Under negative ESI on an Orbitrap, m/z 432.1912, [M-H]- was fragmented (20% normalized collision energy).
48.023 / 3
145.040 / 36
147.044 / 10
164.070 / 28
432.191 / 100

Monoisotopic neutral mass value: 433.2002. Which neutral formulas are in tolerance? C17H37ClNO7P (-2.6 ppm), C25H27N3O4 (-3.9 ppm), C15H31ClF3N7S (-4.0 ppm); 64 CHNOPSFCl formulas within 5 ppm. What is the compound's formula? C25H27N3O4. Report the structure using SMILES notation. c1ccc2ncn(CC3CCC(C(=O)NC(Cc4ccccc4)C(=O)O)CC3)c(=O)c2c1.
